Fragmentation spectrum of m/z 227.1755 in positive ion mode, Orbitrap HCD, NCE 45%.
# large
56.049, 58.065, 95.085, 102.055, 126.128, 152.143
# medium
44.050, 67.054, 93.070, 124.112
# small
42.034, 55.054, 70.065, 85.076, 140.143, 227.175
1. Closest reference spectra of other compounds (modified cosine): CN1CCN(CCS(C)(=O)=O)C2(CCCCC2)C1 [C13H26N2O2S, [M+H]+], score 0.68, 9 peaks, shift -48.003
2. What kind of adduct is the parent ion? [M+H]+
3. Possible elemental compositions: C12H22N2O2 (+0.4 ppm)
4. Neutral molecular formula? C12H22N2O2
5. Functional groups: carboxylic acid; tertiary amine; piperazine
6. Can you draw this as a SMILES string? C(=O)(O)CN1CCN(C)CC12CCCCC2
